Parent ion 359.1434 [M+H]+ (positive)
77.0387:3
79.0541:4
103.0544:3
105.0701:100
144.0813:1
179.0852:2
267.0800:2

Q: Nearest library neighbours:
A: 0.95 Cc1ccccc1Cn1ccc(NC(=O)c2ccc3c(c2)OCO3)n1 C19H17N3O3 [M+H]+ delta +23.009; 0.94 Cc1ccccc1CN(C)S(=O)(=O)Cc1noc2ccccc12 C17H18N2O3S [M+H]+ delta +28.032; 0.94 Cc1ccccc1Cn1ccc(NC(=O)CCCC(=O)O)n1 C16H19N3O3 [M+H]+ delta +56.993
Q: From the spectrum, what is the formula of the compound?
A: C19H22N2O3S
Q: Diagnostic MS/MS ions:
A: 77.0387 = phenyl
Q: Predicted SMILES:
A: Cc1ccc(CN(C)S(=O)(=O)c2ccc(N3CCCC3=O)cc2)cc1
Q: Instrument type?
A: Bruker timsTOF Pro 2
Q: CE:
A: 40 eV
Q: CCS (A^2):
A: 266.5
